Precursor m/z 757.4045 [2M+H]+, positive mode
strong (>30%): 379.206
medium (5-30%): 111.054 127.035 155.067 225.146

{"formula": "C18H24F2N6O", "fragments": "155.067 C9H9F2+, 127.035 C7H5F2+, 111.054 C5H7N2O+", "rdbe": "9", "groups": "amide, primary amine, tertiary amine, benzene ring, piperazine, aryl fluoride", "smiles": "CCC(c1ccc(F)cc1F)N1CCN(C(=O)c2cn(CCN)nn2)CC1", "instrument": "Bruker timsTOF Pro 2", "collision_energy": "stepped 20/40/60 eV", "ccs": "273.1"}
